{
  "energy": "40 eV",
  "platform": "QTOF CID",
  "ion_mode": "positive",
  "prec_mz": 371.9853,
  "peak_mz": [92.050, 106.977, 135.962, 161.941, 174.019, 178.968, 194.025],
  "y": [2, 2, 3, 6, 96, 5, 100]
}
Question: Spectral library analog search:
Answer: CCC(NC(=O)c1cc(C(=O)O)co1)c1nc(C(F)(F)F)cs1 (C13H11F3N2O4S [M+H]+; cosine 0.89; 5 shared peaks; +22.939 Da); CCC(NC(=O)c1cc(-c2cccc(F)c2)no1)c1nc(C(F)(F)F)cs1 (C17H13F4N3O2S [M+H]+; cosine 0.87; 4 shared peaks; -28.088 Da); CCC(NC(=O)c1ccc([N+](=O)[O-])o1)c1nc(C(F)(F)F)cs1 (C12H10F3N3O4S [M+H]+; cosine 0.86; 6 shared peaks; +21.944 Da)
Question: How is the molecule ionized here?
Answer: [M+H]+
Question: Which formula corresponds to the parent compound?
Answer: C11H9ClF3N3O2S2
Question: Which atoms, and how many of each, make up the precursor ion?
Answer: C11H10ClF3N3O2S2+
Question: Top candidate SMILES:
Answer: CC(C)(NC(=O)c1snc(O)c1Cl)c1nc(C(F)(F)F)cs1
Question: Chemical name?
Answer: 4-chloro-3-hydroxy-N-{2-[4-(trifluoromethyl)-1,3-thiazol-2-yl]propan-2-yl}-1,2-thiazole-5-carboxamide
